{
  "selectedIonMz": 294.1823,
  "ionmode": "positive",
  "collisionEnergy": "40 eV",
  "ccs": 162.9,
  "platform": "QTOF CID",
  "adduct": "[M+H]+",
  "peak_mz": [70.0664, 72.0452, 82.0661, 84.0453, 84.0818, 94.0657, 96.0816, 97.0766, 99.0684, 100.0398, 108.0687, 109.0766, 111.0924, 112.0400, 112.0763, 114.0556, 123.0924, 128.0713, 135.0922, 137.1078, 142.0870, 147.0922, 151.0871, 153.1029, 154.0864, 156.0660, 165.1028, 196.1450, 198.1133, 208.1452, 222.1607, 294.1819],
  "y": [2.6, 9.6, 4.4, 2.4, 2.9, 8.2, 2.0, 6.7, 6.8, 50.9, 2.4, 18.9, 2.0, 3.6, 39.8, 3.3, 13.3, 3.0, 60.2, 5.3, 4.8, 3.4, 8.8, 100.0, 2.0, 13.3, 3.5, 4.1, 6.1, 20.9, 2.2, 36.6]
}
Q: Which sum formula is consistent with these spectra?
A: C15H23N3O3
Q: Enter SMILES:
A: C1(=O)OC(C)CC1N1CCOC(Cn2nc(C)cc2C)C1
